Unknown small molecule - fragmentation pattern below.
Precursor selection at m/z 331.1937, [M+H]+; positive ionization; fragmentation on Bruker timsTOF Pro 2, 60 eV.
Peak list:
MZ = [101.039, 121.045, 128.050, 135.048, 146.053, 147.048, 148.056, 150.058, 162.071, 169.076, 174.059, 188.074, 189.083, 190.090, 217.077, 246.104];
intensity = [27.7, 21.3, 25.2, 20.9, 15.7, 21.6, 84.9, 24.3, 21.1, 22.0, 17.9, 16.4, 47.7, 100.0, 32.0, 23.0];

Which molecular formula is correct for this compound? C18H23FN4O
Chemical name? 1-[4-(3,5-dimethyl-1H-pyrazol-1-yl)-3-fluorobenzoyl]-3,5-dimethylpiperazine
Resolved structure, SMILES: Cc1cc(C)n(-c2ccc(C(=O)N3CC(C)NC(C)C3)cc2F)n1
